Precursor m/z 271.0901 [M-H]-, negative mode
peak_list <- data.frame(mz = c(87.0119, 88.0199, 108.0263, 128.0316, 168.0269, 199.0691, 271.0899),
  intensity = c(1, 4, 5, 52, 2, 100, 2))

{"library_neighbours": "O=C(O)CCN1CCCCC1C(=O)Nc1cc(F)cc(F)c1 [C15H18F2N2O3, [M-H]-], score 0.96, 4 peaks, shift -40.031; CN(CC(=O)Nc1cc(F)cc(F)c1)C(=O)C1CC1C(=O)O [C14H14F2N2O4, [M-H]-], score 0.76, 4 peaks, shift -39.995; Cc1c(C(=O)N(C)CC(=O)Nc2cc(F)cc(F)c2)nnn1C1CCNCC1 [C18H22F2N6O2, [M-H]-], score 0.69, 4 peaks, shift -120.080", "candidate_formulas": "C12H14F2N2O3 (+0.5 ppm), C7H20N4O3S2 (-1.1 ppm), C17H17ClO (+2.1 ppm), C6H15F2N6O2P (+4.3 ppm), C13H21O2PS (-9.6 ppm); 28 CHNOPSFCl formulas within 10 ppm", "formula": "C12H14F2N2O3", "fragments": "199.0691 C9H9F2N2O-, 128.0316 C6H4F2N-", "smiles": "CN(CCC(=O)O)CC(=O)Nc1cc(F)cc(F)c1", "instrument": "Bruker timsTOF Pro 2", "collision_energy": "20/40/60 eV combined", "ccs": "158.3"}
